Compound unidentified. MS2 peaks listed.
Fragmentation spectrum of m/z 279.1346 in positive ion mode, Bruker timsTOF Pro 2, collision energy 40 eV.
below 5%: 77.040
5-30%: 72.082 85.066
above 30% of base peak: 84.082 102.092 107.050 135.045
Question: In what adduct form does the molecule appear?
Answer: [M+H]+
Question: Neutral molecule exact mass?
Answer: 278.1267
Question: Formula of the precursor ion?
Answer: C14H19N2O4+
Question: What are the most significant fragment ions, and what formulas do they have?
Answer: 135.045 C8H7O2+, 107.050 C7H7O+, 84.082 C5H10N+
Question: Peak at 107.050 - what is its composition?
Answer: C7H7O+
Question: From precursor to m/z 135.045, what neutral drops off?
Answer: C6H12N2O2
Question: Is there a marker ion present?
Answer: 77.040 = phenyl
Question: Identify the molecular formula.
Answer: C14H18N2O4
Question: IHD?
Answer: 7
Question: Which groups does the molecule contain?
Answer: carboxylic acid; urea; benzene ring
Question: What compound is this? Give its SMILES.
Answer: CC1OCCC1NC(=O)NCc1ccc(C(=O)O)cc1
Question: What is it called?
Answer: rac-4-[({[(2R,3R)-2-methyloxolan-3-yl]carbamoyl}amino)methyl]benzoic acid
